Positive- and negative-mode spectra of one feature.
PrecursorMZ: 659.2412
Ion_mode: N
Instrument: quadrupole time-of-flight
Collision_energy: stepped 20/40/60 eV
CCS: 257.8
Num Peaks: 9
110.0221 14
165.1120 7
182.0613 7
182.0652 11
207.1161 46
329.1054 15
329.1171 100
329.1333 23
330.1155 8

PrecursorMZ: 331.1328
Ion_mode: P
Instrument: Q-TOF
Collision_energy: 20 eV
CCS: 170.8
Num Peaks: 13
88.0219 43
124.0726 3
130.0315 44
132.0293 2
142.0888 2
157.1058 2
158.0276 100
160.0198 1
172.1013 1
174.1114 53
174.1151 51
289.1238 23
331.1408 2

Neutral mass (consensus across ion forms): 330.1242 from 659.2412 as [2M-H]-; 330.1255 from 331.1328 as [M+H]+
Q: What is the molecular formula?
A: C14H22N2O5S
Q: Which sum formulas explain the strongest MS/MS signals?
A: from the [M+H]+ precursor, 289.1238 C12H21N2O4S+, 158.0276 C6H8NO2S+, 130.0315 C5H8NOS+, 88.0219 C3H6NS+
Q: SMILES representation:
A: COCC1(C(=O)O)CCN(C(=O)C2CSCN2C(C)=O)CC1
